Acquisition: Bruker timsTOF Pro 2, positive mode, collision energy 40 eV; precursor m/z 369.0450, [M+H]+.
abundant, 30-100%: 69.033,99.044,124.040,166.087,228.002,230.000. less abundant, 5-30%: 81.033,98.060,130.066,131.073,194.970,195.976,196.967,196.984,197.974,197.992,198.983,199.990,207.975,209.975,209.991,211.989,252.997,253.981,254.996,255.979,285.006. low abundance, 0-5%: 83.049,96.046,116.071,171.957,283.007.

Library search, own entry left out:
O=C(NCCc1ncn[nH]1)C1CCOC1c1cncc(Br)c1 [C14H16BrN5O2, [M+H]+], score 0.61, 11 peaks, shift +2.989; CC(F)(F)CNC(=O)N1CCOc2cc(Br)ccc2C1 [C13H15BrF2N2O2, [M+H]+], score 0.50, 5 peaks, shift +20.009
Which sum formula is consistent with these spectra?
C15H17BrN2O4
Formula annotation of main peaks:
228.002 C9H11BrNO+; 209.991 C9H9BrN+; 197.992 C8H9BrN+; 166.087 C9H12NO2+; 124.040 C6H6NO2+; 99.044 C5H7O2+; 81.033 C5H5O+; 69.033 C4H5O+
Structure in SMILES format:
O=C(NCC1(C(=O)O)CC1)C1CCOC1c1cncc(Br)c1
